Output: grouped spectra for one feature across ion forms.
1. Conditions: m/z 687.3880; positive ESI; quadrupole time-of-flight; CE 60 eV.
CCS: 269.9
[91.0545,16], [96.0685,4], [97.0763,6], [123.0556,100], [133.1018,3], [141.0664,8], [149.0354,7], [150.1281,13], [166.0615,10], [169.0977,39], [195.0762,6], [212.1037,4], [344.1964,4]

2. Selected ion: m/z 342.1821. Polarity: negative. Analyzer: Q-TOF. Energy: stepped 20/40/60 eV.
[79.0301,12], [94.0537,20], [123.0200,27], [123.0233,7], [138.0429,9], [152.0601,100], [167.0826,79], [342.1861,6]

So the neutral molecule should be 343.1904 from 687.3880 as [2M+H]+, 343.1894 from 342.1821 as [M-H]-.
Which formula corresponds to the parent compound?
C19H25N3O3
Peak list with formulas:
from the [M-H]- precursor, 167.0826 C8H11N2O2-, 152.0601 C7H8N2O2-, 138.0429 C6H6N2O2-, 94.0537 C5H6N2-, 79.0301 C4H3N2-
Structure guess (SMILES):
CCOC(=O)c1cc(NC(=O)NC(C)CCc2ccccc2)cn1C
